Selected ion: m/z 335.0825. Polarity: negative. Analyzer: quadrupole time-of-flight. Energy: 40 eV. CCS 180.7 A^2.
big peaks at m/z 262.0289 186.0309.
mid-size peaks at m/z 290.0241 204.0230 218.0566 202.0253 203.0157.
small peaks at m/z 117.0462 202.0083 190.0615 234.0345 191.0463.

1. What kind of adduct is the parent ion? [M-H]-
2. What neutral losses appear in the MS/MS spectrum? C2H7N (dimethylamine or ethylamine) to 290.0241
3. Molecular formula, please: C14H16N4O4S
4. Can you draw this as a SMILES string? COC(=O)c1cc(C)nc2nc(SCC(=O)N(C)C)[nH]c(=O)c12
